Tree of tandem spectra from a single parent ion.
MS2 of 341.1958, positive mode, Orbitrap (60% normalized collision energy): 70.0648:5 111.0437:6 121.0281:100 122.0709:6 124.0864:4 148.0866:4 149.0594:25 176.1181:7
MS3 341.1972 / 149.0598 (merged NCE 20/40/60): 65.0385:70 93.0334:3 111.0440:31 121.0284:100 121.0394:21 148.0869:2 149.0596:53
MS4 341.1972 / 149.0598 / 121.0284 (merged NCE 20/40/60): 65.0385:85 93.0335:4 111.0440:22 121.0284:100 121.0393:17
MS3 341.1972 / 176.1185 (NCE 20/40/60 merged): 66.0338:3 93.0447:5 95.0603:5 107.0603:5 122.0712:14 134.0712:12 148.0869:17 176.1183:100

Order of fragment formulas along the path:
C19H25N4O2+, minus C10H16N4 gives C9H9O2+, minus C2H4 gives C7H5O2+
C19H25N4O2+, minus C9H11NO2 gives C10H14N3+
Which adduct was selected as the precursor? [M+H]+. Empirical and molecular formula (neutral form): C19H24N4O2. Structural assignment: CCOc1ccc(C(=O)NC2CCCN(c3ccc(C)nn3)C2)cc1.
